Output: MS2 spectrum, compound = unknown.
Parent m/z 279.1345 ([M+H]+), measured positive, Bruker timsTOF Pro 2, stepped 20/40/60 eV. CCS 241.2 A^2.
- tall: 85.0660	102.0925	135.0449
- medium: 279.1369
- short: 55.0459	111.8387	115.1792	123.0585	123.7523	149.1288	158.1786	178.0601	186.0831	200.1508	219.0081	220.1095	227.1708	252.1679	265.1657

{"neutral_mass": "278.1267", "precursor_ion": "C14H19N2O4+", "fragments": "135.0449 C8H7O2+; 102.0925 C5H12NO+; 85.0660 C5H9O+", "formula": "C14H18N2O4", "rdbe": "7", "groups": "carboxylic acid; urea; benzene ring", "name": "4-({[(oxan-3-yl)carbamoyl]amino}methyl)benzoic acid", "smiles": "O=C(O)c1ccc(CNC(=O)NC2CCCOC2)cc1"}
